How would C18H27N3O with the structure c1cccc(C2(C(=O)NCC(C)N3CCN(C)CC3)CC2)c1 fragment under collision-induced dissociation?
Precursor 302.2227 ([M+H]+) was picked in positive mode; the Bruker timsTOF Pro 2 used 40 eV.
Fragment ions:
91.0548 6 C7H7+
115.0549 10 C9H7+
117.0706 100 C9H9+
145.0654 4 C10H9O+
174.1286 4 C12H16N+
202.1234 24 C13H16NO+
